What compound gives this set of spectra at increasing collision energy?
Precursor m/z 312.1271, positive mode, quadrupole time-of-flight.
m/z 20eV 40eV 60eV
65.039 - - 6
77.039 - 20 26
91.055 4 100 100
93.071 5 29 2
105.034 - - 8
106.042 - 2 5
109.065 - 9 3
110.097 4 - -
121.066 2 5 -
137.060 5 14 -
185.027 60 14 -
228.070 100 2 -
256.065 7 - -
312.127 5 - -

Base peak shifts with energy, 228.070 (C10H14NO3S+) first, then 91.055 (C7H7+) at the top of the ramp.
Q: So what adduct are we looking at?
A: [M+H]+
Q: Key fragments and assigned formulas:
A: 228.070 C10H14NO3S+, 185.027 C8H9O3S+, 93.071 C7H9+, 91.055 C7H7+, 77.039 C6H5+
Q: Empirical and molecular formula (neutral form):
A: C15H21NO4S
Q: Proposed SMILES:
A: COc1ccc(C)cc1S(=O)(=O)N1CCOCC1C1CC1
Q: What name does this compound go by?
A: 3-cyclopropyl-4-(2-methoxy-5-methylbenzenesulfonyl)morpholine
